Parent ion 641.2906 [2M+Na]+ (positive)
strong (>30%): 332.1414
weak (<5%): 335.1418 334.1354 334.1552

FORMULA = C15H23N3O2S
INSTRUMENT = Bruker timsTOF Pro 2
COLLISION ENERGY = 20 eV
CCS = 236.6
